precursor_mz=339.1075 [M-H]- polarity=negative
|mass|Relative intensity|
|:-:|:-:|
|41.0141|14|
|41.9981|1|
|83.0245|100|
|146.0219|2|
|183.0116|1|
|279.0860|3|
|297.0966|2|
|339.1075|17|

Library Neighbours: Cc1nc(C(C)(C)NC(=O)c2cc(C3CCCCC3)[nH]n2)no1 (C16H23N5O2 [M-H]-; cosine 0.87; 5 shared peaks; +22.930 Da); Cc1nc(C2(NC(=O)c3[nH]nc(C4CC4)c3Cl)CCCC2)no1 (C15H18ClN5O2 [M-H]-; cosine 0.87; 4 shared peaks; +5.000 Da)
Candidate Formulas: C15H15F3N4O2 (+0.2 ppm), C11H20F4O7 (+0.8 ppm), C12H16F4N4O3 (-3.2 ppm), C19H23Cl2F (-3.8 ppm); 40 CHNOPSFCl formulas within 5 ppm
Formula: C15H15F3N4O2
Smiles: Cc1nc(C2(NC(=O)c3ccc(C(F)(F)F)nc3)CCCC2)no1
Instrument: Orbitrap ID-X
Collision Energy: stepped or merged NCE 15/20/30/45/60
